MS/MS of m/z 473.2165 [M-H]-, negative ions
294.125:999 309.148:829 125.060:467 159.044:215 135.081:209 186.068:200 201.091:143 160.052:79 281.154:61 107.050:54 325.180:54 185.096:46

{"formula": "C26H34O8", "name": "Methylprednisolone hemisuccinate", "smiles": "CC1CC2C(C(O)CC3(C)C2CCC3(O)C(=O)COC(=O)CCC(=O)O)C2(C)C=CC(=O)C=C12", "instrument": "Orbitrap ID-X", "collision_energy": "NCE 60%"}
